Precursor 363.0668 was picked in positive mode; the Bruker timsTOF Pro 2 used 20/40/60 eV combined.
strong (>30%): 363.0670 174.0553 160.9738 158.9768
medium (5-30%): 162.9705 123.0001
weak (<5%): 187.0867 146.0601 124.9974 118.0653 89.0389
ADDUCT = [M+H]+
CANDIDATE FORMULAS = C10H16F2N2O8S (-0.1 ppm), C18H16Cl2N2O2 (+1.8 ppm), C15H20Cl2N2O2S (-7.5 ppm); 155 CHNOPSFCl formulas within 10 ppm
FORMULA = C18H16Cl2N2O2
FRAGMENTS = 187.0867 C11H11N2O+, 174.0553 C10H8NO2+, 158.9768 C7H5Cl2+, 123.0001 C7H4Cl+, 118.0653 C8H8N+
SMILES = c1(C(=O)N(C)Cc2ccc(Cl)cc2Cl)ccc2c(c1)CCC(=O)N2
NAME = N-[(2,4-dichlorophenyl)methyl]-N-methyl-2-oxo-1,2,3,4-tetrahydroquinoline-6-carboxamide
